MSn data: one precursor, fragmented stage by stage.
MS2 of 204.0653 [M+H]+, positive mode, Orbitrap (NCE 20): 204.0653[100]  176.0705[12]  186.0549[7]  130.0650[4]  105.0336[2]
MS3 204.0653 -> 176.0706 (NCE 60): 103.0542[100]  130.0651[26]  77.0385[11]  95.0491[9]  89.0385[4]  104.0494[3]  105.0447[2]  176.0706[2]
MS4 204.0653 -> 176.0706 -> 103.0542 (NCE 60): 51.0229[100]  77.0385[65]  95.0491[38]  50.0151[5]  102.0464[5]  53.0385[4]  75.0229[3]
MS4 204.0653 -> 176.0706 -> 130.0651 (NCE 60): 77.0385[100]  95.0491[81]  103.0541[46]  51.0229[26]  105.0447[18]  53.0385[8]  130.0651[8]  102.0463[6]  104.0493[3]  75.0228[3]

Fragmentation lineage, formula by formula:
C11H10NO3+ -(CO)-> C10H10NO2+ -(CH2O2)-> C9H8N+
1. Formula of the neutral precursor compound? C11H9NO3
2. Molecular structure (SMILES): Cc1nc(C(=O)O)c(-c2ccccc2)o1
